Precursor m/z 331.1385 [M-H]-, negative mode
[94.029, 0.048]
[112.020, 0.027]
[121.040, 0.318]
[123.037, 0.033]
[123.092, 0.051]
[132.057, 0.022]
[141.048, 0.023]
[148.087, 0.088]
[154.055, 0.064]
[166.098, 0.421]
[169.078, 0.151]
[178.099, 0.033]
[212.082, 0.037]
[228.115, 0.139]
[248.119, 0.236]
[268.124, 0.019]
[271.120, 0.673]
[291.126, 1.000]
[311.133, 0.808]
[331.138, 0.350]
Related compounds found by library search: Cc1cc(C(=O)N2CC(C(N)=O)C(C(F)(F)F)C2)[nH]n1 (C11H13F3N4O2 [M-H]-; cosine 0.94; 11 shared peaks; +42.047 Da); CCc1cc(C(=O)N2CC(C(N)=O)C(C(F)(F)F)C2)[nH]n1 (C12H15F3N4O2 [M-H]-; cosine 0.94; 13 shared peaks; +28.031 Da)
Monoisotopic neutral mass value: 332.1460
Molecular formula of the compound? C14H19F3N4O2
Assign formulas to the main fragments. 311.133 C14H17F2N4O2-; 291.126 C14H16FN4O2-; 271.120 C14H15N4O2-; 248.119 C13H15FN3O-; 228.115 C13H14N3O-; 166.098 C8H12N3O-; 148.087 C8H10N3-; 121.040 C6H5N2O-
Index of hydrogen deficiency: 6
Tentative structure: CC(C)(C)c1cc(C(=O)N2CC(C(N)=O)C(C(F)(F)F)C2)[nH]n1
Instrument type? Bruker timsTOF Pro 2
Which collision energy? stepped 20/40/60 eV
CCS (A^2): 175.1
